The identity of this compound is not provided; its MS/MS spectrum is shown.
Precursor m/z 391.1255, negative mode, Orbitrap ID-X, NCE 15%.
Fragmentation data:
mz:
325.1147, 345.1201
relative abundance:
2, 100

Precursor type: [M+HCOO]-. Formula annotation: C14H20F2N4O2S. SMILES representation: CN=S(=O)(c1ccc(NC(=O)N2CCC(F)(F)C2)cc1)N(C)C.
